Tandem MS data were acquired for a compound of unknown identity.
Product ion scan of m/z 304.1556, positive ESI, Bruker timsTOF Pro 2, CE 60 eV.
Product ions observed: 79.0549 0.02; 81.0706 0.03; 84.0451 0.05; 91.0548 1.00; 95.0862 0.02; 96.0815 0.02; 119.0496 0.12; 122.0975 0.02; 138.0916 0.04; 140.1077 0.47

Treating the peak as [M+H]+ leaves a neutral of 304.1556 - 1.0073 = 303.1483 Da.
Elemental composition C17H21NO4 (+4.2 ppm, RDBE 8), picked from 24 formulas within 10 ppm.
Here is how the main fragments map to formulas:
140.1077 C8H14NO+, loss of C9H8O3
138.0916 C8H12NO+, loss of C9H10O3
119.0496 C8H7O+, loss of C9H15NO3
91.0548 C7H7+, loss of C10H15NO4; benzyl/tropylium
84.0451 C4H6NO+, loss of C13H16O3
81.0706 C6H9+, loss of C11H13NO4
Here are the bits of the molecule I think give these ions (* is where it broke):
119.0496 *C1COc2ccccc21
Pretty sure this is 3-[1-(2,3-dihydro-1-benzofuran-3-carbonyl)piperidin-2-yl]propanoic acid, C17H21NO4, SMILES O=C(O)CCC1CCCCN1C(=O)C1COc2ccccc21.
Stereoisomers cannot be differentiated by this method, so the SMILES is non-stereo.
